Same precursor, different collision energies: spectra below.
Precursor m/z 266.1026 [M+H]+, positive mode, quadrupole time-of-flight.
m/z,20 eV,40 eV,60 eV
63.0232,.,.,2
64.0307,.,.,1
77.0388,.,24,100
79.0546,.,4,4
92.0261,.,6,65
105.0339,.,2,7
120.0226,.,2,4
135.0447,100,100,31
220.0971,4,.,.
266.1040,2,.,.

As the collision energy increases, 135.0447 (C8H7O2+) gives way to 77.0388 (C6H5+) as the dominant ion.
1. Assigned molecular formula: C13H15NO5
2. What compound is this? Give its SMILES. COc1ccccc1C(=O)NC1CCOC1C(=O)O
